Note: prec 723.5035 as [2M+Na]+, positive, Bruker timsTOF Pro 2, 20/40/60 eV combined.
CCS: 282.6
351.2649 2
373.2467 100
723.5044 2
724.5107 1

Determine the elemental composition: C20H34N2O3. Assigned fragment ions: 373.2467 C20H34N2NaO3+.
